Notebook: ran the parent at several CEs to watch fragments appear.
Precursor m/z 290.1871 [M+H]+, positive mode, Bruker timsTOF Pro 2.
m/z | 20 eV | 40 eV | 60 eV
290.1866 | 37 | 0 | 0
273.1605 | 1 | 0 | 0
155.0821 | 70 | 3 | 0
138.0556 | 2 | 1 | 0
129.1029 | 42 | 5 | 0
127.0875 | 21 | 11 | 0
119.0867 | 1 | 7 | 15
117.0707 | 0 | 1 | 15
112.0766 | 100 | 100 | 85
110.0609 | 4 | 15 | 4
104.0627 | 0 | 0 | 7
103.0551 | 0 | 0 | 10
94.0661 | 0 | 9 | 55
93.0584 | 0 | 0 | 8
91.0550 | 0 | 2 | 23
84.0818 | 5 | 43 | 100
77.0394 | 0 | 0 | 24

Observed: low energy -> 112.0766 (C6H10NO+) base peak; high energy -> 84.0818 (C5H10N+) base peak.
Formula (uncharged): C16H23N3O2. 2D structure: Cc1cccc(CCNC(=O)N2CCC(C(N)=O)CC2)c1.
